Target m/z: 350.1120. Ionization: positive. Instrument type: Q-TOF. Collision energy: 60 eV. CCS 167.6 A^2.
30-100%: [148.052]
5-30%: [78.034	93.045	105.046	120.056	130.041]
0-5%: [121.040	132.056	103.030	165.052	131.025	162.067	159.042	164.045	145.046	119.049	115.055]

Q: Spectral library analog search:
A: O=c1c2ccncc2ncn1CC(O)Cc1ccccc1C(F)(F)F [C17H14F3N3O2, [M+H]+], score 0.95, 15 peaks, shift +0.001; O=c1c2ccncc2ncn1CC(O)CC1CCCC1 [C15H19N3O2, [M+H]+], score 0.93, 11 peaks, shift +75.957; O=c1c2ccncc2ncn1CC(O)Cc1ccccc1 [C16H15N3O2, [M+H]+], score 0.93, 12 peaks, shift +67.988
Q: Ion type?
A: [M+H]+
Q: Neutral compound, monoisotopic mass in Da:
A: 349.1038
Q: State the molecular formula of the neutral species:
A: C17H14F3N3O2
Q: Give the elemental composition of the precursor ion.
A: C17H15F3N3O2+
Q: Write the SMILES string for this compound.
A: O=c1c2ccncc2ncn1CC(O)Cc1ccc(C(F)(F)F)cc1
